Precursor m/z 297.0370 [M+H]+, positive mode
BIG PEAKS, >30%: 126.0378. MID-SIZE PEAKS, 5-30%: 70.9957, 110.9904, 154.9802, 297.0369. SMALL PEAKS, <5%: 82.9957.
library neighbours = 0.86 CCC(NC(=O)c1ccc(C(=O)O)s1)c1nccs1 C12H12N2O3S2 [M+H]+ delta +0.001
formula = C12H12N2O3S2
fragments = 154.9802 C6H3O3S+; 126.0378 C6H8NS+; 110.9904 C5H3OS+
rdbe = 8
smiles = n1c(CNC(=O)c2ccc(C(=O)O)s2)csc1CC
instrument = Bruker timsTOF Pro 2
collision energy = stepped 20/40/60 eV
ccs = 168.3
